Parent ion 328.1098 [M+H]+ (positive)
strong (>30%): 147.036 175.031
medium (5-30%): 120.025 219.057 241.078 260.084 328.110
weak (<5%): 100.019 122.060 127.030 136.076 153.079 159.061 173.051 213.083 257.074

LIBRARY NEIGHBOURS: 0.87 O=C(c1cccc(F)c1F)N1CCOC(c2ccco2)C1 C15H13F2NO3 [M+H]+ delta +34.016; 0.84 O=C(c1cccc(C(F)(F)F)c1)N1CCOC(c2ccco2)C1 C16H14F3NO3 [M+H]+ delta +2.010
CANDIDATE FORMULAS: C10H20ClFN5O2P (-0.6 ppm), C17H14FN3O3 (+1.8 ppm), C11H15FN7O2P (+5.0 ppm), C10H19F2N5OS2 (+8.0 ppm), C14H18FN3O3S (-8.5 ppm); 58 CHNOPSFCl formulas within 10 ppm
FORMULA: C17H14FN3O3
FRAGMENTS: 260.084 C13H11FN3O2+; 219.057 C11H8FN2O2+; 175.031 C9H4FN2O+; 147.036 C8H4FN2+
SMILES: O=C(c1cc2nccnc2cc1F)N1CCOC(c2ccco2)C1
INSTRUMENT: Bruker timsTOF Pro 2
COLLISION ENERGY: 20/40/60 eV combined
CCS: 171.5
